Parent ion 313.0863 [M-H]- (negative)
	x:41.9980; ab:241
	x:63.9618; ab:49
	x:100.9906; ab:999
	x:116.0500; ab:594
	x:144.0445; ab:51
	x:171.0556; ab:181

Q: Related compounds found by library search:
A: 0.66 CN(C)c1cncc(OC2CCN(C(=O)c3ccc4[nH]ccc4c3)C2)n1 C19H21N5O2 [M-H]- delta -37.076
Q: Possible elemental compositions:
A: C16H15ClN4O (+0.4 ppm), C8H17Cl2FN8 (-0.5 ppm), C14H14N6OS (-4.5 ppm); 29 CHNOPSFCl formulas within 5 ppm
Q: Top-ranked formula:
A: C16H15ClN4O
Q: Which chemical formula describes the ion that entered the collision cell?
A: C16H14ClN4O-
Q: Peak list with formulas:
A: 116.0500 C8H6N-; 100.9906 C3H2ClN2-; 41.9980 CNO-
Q: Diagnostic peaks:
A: 41.9980 = cyanate
Q: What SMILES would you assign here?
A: O=C(c1cc2ccccc2[nH]1)N1CC(Cn2cc(Cl)cn2)C1
Q: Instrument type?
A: Orbitrap ID-X
Q: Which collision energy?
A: NCE 60
